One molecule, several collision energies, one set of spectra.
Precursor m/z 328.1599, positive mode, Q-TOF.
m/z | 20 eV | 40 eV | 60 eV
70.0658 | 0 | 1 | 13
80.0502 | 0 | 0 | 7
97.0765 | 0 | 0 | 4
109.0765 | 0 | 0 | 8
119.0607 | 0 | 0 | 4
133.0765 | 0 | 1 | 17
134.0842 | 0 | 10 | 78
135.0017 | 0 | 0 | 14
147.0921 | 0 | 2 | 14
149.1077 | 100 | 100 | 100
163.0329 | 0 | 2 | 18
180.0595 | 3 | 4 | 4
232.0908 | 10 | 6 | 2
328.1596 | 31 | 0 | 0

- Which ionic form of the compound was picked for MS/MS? [M+H]+
- Note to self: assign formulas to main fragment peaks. 232.0908 C12H14N3S+, 163.0329 C8H7N2S+, 149.1077 C9H13N2+, 147.0921 C9H11N2+, 135.0017 C6H3N2S+, 134.0842 C8H10N2+, 133.0765 C8H9N2+, 70.0658 C4H8N+
- Which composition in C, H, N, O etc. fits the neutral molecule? C17H21N5S
- Structure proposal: s1ccc2c(N3CCCC3c3nc(C)c(C)[nH]3)nc(CC)nc12
